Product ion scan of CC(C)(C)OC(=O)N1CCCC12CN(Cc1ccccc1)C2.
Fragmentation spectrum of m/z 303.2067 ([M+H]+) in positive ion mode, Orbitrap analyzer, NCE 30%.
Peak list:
91.054	240	C7H7+
120.081	47	C8H10N+
186.128	230	C13H16N+
203.154	47	C13H19N2+
208.156	35
247.144	999	C14H19N2O2+
